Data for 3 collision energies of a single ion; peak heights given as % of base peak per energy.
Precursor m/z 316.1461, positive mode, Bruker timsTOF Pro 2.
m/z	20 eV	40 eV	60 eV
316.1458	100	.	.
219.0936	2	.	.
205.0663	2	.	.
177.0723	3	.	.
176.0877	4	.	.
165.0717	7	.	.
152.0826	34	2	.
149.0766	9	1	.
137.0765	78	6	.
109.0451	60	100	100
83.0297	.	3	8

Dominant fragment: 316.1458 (C17H19FN3O2+) at low energy, 109.0451 (C7H6F+) at high energy.
1. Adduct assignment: [M+H]+
2. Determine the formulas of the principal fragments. 137.0765 C9H10F+; 109.0451 C7H6F+
3. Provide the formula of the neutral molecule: C17H18FN3O2
4. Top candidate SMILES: c1cc(F)cc(CC(C)c2nc(-c3coc(CCC)n3)no2)c1
